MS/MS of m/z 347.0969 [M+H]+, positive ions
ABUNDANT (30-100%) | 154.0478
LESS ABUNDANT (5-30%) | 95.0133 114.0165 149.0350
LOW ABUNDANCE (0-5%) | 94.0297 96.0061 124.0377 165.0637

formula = C13H13F3N4O4
fragments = 154.0478 C5H7F3NO+, 149.0350 C7H5N2O2+, 114.0165 C2H3F3NO+, 95.0133 C5H3O2+
groups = amide; furan; trifluoromethyl
smiles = CC(C)(NC(=O)C(F)(F)F)C(=O)NCc1noc(-c2ccco2)n1
instrument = Bruker timsTOF Pro 2
collision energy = 40 eV
ccs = 167.5
